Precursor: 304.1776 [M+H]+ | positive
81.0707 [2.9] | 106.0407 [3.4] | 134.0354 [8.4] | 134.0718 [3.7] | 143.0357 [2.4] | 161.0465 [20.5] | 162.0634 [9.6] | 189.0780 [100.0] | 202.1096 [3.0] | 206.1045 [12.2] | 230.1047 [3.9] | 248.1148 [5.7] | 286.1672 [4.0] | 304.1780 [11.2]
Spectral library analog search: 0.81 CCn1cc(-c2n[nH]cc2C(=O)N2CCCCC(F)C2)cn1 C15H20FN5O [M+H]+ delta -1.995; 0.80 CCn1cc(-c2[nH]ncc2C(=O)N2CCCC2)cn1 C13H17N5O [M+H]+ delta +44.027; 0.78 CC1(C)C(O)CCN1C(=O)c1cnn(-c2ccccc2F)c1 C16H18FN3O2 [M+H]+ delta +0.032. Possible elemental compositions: C15H21N5O2 (+2.6 ppm), C13H26N3O3P (-2.8 ppm), C12H25ClF3N3 (+4.7 ppm); 14 CHNOPSFCl formulas within 10 ppm. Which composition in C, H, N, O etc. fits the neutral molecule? C15H21N5O2. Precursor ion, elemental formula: C15H22N5O2+. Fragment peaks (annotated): 286.1672 C15H20N5O+, 248.1148 C11H14N5O2+, 230.1047 C11H12N5O+, 206.1045 C9H12N5O+, 189.0780 C9H9N4O+, 161.0465 C7H5N4O+, 134.0718 C7H8N3+, 134.0354 C6H4N3O+. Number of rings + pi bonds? 8. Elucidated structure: CCn1cc(-c2n[nH]cc2C(=O)NC2COC(C)(C)C2)cn1. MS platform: Bruker timsTOF Pro 2. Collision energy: stepped 20/40/60 eV.
